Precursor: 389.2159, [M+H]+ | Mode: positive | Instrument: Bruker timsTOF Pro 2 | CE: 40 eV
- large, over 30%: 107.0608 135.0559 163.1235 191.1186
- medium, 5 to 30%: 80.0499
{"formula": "C21H26F2N4O", "smiles": "CC(C)Cn1ncc(C(=O)NC2CCN(c3ccc(F)cc3F)C2)c1C1CC1"}
